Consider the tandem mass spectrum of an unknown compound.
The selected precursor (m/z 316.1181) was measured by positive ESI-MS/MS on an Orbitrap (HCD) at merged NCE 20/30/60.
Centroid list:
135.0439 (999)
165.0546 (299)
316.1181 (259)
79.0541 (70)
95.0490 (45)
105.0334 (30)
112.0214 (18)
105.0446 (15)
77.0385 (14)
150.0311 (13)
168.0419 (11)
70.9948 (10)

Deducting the [M+H]+ adduct from the precursor gives 316.1181 - 1.0073 = 315.1108 Da.
The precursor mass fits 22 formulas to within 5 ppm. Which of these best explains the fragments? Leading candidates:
C17H17NO5 +0.5 ppm, 97%
C15H19F2NO2S +1.2 ppm, 99%
C10H17N7O3S -1.7 ppm, 100%
C12H18ClN5O3 +3.2 ppm, 98%
Parsimony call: C17H17NO5 (+0.5 ppm, RDBE 10) beats C10H17N7O3S, which covers the fragments equally but needs more heteroatom kinds.
Fragment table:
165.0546 C9H9O3+, loss of C8H9NO2
135.0439 C8H7O2+, loss of C9H11NO3; methylenedioxybenzyl or methoxybenzoyl
95.0490 C6H7O+, loss of C11H11NO4
79.0541 C6H7+, loss of C11H11NO5
It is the C17H17NO5 compound drawn as c1cc2c(cc1CNC(=O)c1c(OC)cccc1OC)OCO2.
